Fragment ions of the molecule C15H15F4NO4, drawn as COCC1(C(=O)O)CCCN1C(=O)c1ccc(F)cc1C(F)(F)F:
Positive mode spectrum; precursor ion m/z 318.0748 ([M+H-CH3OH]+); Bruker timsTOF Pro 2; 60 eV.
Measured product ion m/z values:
**+++ above 30% of base peak** 163.0166 [C7H3F4+]
**++ 5-30%** 113.0183 / 143.0099 [C7H2F3+] / 191.0105 / 191.0141
**+ below 5%** 92.0505 / 94.0315 / 136.0334 / 144.0192 / 170.0223 / 174.0260 / 175.0590
CCS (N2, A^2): 156.2
